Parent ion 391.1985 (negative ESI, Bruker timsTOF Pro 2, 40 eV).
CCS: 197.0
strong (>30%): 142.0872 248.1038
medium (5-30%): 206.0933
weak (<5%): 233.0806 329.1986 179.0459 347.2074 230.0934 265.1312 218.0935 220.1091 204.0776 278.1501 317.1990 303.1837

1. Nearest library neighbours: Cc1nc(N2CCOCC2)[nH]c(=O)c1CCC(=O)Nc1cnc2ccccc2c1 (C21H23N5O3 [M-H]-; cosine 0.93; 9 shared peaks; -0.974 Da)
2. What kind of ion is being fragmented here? [M-H]-
3. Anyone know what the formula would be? C19H28N4O5
4. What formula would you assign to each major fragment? 248.1038 C12H14N3O3-; 206.0933 C10H12N3O2-; 142.0872 C7H12NO2-
5. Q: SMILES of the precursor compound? Cc1nc(N2CCOCC2)[nH]c(=O)c1CCC(=O)NC1(C(=O)O)CCCCC1
